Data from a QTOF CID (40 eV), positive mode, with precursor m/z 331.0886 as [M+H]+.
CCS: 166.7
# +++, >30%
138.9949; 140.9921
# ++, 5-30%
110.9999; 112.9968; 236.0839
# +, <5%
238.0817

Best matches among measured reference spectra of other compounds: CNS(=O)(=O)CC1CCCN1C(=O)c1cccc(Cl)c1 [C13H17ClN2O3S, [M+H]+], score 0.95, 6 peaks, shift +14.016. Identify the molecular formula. C14H19ClN2O3S. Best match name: N-{[1-(2-chlorobenzoyl)piperidin-2-yl]methyl}methanesulfonamide. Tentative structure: CS(=O)(=O)NCC1CCCCN1C(=O)c1ccccc1Cl.
